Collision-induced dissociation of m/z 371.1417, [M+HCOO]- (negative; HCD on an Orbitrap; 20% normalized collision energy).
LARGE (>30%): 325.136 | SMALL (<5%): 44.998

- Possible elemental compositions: C19H19FN2O2 (+1.4 ppm), C11H23FN4O4S (+3.4 ppm), C11H18N8O4 (-4.9 ppm); 23 CHNOPSFCl formulas within 5 ppm
- What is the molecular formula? C19H19FN2O2
- What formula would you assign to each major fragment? 325.136 C19H18FN2O2-
- What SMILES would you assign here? c1(CC(=O)N2CCCC2)ccc(NC(=O)c2cccc(F)c2)cc1
